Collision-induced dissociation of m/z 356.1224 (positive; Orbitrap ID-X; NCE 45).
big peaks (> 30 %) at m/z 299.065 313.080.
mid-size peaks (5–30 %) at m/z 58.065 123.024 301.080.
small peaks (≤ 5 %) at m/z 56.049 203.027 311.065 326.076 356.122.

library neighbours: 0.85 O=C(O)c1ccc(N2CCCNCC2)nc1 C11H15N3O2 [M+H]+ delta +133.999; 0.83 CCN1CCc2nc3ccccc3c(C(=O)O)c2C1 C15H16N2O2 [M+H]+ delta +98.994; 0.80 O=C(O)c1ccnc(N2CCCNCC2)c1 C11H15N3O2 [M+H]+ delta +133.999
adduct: [M+H]+
candidate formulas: C19H18FN3OS (-1.0 ppm), C13H17F4N3O4 (-1.1 ppm), C11H20ClF2N7S (-1.8 ppm), C14H13F4N7 (-4.9 ppm); 44 CHNOPSFCl formulas within 5 ppm
formula: C19H18FN3OS
fragments: 313.080 C17H14FN2OS+; 299.065 C16H12FN2OS+; 58.065 C3H8N+
rdbe: 12
smiles: CCN1CCc2nc3sc(C(=O)c4ccc(F)cc4)c(N)c3cc2C1
